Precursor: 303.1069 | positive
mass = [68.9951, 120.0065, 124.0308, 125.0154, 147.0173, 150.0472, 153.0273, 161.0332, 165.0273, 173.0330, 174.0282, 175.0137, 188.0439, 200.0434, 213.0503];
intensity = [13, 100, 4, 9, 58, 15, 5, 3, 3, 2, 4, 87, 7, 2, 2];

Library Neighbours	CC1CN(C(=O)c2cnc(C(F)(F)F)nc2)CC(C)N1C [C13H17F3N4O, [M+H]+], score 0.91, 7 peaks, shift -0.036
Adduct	[M+H]+
Formula	C12H13F3N4O2
Precursor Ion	C12H14F3N4O2+
Groups	amide, lactam, pyrimidine, trifluoromethyl
Smiles	CN1CC(NC(=O)c2cnc(C(F)(F)F)nc2)CCC1=O
Instrument	Bruker timsTOF Pro 2
Collision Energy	60 eV
Ccs	171.8
